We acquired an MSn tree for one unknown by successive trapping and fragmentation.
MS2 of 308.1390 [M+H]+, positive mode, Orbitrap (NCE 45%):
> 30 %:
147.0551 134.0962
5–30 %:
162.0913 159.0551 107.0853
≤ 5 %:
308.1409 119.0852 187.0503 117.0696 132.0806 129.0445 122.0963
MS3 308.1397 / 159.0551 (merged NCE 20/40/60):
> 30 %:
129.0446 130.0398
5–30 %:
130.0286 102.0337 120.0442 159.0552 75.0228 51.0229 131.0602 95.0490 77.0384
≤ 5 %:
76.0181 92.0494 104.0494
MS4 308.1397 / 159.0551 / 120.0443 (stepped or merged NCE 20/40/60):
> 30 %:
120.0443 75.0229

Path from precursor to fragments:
C18H18N3O2+, minus C9H11NO gives C9H7N2O+, minus C2HN gives C7H6NO+
What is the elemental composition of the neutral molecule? C18H17N3O2
Give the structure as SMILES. Cc1cc(C)cc(NC(=O)Cn2cnc3ccccc3c2=O)c1
What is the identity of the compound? N-(3,5-dimethylphenyl)-2-(4-oxo-3(4H)-quinazolinyl)acetamide
